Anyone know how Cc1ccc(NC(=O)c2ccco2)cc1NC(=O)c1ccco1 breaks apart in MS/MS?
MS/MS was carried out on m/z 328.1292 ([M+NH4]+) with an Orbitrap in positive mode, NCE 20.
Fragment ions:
95.0128 = 3; 199.0871 = 4; 243.0766 = 26; 293.0920 = 5;
311.1029 = 100; 328.1279 = 7
